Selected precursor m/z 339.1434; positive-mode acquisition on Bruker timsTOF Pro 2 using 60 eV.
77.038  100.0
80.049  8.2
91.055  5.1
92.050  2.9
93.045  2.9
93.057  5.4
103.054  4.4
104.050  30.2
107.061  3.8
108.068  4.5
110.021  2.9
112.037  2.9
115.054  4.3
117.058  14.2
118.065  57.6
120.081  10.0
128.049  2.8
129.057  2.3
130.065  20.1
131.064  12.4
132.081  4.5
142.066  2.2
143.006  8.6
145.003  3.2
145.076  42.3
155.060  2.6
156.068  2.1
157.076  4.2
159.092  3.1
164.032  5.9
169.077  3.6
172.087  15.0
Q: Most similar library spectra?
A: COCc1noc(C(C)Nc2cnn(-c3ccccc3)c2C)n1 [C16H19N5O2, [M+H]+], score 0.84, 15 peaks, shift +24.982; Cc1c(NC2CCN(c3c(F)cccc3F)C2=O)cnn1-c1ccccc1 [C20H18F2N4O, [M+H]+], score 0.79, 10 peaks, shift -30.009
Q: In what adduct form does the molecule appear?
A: [M+H]+
Q: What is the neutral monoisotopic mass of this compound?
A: 338.1354
Q: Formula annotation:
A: C16H17F3N4O
Q: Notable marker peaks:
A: 77.038 = phenyl
Q: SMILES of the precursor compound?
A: Cc1c(NC2CCN(CC(F)(F)F)C2=O)cnn1-c1ccccc1
Q: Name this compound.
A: 3-[(5-methyl-1-phenyl-1H-pyrazol-4-yl)amino]-1-(2,2,2-trifluoroethyl)pyrrolidin-2-one
